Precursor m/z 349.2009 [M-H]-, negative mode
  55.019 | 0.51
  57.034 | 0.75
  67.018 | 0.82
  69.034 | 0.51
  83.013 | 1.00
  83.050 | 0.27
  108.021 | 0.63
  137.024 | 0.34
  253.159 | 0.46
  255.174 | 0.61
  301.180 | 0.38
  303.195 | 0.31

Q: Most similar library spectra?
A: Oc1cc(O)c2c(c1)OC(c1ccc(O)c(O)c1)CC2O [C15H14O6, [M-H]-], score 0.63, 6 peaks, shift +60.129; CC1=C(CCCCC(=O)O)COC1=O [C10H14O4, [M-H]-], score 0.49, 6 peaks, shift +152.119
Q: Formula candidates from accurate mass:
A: C21H31FOS (+0.6 ppm), C14H23FN10 (-2.7 ppm), C20H30O5 (-3.3 ppm), C18H29F3O3 (+3.7 ppm), C16H26N6O3 (+4.4 ppm); 11 CHNOPSFCl formulas within 5 ppm
Q: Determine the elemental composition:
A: C20H30O5
Q: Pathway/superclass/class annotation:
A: Terpenoids > Diterpenoids > Labdane diterpenoids
Q: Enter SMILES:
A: C=C1CCC2C(C)(CO)C(O)CCC2(C)C1CC(O)C1=CCOC1=O
Q: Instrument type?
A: Orbitrap ID-X
Q: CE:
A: 60% (normalized)
